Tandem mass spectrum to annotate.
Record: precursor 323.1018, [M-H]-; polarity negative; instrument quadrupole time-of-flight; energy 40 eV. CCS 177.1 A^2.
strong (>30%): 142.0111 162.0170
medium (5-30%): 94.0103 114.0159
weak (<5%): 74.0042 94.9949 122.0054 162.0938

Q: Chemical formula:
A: C16H15F3N2O2
Q: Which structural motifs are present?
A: amide, benzene ring, pyridine, trifluoromethyl
Q: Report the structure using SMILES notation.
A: c1cc(C(F)(F)F)c(=O)[nH]c1C(=O)NCc1ccccc1CC
